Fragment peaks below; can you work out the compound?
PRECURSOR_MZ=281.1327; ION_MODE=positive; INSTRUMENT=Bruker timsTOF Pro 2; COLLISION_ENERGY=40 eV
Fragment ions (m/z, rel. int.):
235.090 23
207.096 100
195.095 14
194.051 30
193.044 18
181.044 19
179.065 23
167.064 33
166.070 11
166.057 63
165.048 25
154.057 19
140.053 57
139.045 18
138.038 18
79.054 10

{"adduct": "[M+H]+", "neutral_mass": "280.1245", "fragments": "207.096 C11H15N2S+, 194.051 C9H10N2OS+, 167.064 C8H11N2S+, 166.057 C8H10N2S+, 140.053 C7H10NS+", "formula": "C14H20N2O2S", "smiles": "C=CCN(C(=O)COCC)c1nc2c(s1)CCCC2"}
